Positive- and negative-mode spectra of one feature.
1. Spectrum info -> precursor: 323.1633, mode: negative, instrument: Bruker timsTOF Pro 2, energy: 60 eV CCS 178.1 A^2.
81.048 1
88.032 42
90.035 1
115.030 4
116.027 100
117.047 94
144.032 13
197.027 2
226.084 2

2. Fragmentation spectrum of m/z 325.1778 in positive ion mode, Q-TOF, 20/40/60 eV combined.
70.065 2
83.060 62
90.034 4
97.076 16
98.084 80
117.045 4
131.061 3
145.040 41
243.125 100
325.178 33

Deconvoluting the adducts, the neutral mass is 324.1706 from 323.1633 as [M-H]-, 324.1705 from 325.1778 as [M+H]+.
1. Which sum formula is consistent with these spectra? C17H20N6O
2. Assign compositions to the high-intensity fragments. from the [M+H]+ precursor, 243.125 C13H15N4O+; 145.040 C8H5N2O+; 98.084 C5H10N2+; 97.076 C5H9N2+; 83.060 C4H7N2+
3. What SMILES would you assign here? CN1CCN(C(=O)c2n[nH]c3ccccc23)CC1c1nccn1C
